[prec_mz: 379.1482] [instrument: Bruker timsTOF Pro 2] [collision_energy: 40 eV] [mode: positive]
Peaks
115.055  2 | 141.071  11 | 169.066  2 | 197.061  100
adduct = [M+H]+
neutral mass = 378.1402
precursor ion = C22H23N2O2S+
fragments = 197.061 C13H9O2+; 141.071 C11H9+
formula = C22H22N2O2S
rdbe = 13
groups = amide; benzene ring; piperidine; thiazole
smiles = Cc1cnc(C2CCN(C(=O)c3ccc(Oc4ccccc4)cc3)CC2)s1
